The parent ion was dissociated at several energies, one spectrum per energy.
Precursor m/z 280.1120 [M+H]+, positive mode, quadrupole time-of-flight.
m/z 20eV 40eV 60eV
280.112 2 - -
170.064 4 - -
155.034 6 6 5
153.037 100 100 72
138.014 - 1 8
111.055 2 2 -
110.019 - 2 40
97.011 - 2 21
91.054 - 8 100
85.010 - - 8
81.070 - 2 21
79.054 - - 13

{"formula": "C13H17N3O2S", "name": "4-ethyl-5-methyl-N-[2-(3-methyl-1,2,4-oxadiazol-5-yl)ethyl]thiophene-2-carboxamide", "smiles": "CCc1cc(C(=O)NCCc2nc(C)no2)sc1C"}
